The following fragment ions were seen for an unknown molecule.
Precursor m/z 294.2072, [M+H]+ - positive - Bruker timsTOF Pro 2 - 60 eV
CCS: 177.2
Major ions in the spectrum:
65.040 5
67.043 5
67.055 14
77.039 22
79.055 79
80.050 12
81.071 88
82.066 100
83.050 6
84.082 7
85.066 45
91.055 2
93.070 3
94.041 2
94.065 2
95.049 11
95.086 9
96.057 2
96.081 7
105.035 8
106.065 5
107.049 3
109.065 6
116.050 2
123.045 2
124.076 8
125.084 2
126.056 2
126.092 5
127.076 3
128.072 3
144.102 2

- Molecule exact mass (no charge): 293.1991
- Label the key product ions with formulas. 82.066 C5H8N+, 81.071 C6H9+, 79.055 C6H7+
- Which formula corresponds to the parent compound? C17H27NO3
- Structural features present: ester, amide, piperidine
- Predicted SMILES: CCOC(=O)CC1CCN(C(=O)CC2=CCCCC2)CC1
